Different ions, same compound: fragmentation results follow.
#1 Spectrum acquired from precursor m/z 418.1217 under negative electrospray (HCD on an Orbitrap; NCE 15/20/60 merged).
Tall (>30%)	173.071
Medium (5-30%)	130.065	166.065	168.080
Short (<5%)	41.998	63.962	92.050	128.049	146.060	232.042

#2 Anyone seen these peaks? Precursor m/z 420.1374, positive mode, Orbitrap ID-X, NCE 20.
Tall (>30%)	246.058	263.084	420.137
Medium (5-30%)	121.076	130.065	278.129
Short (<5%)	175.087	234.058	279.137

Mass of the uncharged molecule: 419.1290 from 418.1217 as [M-H]-; 419.1301 from 420.1374 as [M+H]+.
formula: C23H21N3O3S
fragments: from the [M-H]- precursor, 173.071 C10H9N2O-; 146.060 C9H8NO-; 130.065 C9H8N-; 63.962 O2S-; 41.998 CNO-
smiles: O=C(Cc1c[nH]c2ccccc12)NCC(c1cccnc1)S(=O)(=O)c1ccccc1
